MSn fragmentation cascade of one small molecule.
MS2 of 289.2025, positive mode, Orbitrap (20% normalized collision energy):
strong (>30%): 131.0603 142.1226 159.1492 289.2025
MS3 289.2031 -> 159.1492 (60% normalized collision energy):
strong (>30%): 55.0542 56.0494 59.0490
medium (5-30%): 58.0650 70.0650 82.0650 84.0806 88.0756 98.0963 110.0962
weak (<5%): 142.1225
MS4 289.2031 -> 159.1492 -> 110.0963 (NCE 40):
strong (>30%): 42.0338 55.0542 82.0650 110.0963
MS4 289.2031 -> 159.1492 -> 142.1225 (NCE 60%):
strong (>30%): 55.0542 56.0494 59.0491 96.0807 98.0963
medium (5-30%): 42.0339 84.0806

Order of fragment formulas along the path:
C16H25N4O+ -(C8H6N2)-> C8H19N2O+ -(CH7NO)-> C7H12N+
C16H25N4O+ -(C8H6N2)-> C8H19N2O+ -(H3N)-> C8H16NO+
Question: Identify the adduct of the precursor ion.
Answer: [M+H]+
Question: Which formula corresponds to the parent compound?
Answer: C16H24N4O
Question: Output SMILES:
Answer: COCCN1CCC(NCc2ccc3nc[nH]c3c2)CC1
